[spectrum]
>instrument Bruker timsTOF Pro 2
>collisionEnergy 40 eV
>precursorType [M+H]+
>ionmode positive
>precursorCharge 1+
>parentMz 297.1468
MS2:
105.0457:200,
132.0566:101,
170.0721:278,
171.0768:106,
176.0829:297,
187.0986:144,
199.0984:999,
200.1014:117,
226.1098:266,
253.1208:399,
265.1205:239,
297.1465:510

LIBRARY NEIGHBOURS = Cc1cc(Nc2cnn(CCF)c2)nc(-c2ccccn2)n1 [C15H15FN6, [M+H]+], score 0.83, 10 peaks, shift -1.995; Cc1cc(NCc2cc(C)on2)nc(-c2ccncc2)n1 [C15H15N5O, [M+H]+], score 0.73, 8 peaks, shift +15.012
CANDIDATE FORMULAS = C13H25ClO5 (+1.6 ppm), C15H16N6O (+3.3 ppm), C11H22ClFN4O2 (-6.8 ppm), C12H26ClN2O2P (-8.5 ppm); 31 CHNOPSFCl formulas within 10 ppm
FORMULA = C15H16N6O
FRAGMENTS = 265.1205 C14H13N6+; 253.1208 C13H13N6+; 170.0721 C10H8N3+
SMILES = Cc1cc(Nc2cnn(CCO)c2)nc(-c2ccccn2)n1
NAME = 2-(4-{[6-methyl-2-(pyridin-2-yl)pyrimidin-4-yl]amino}-1H-pyrazol-1-yl)ethan-1-ol
